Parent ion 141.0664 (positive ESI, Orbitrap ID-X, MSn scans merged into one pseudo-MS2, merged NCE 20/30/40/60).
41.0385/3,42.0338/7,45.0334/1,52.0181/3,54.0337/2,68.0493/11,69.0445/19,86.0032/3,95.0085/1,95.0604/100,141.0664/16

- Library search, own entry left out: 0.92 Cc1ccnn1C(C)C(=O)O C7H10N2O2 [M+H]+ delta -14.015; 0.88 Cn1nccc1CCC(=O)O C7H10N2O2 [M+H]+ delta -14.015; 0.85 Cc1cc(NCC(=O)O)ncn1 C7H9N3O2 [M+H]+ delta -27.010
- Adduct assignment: [M+H]+
- Predicted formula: C6H8N2O2
- Which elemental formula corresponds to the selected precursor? C6H9N2O2+
- What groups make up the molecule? carboxylic acid; pyrazole
- Write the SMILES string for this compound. CC(C(=O)O)n1cccn1
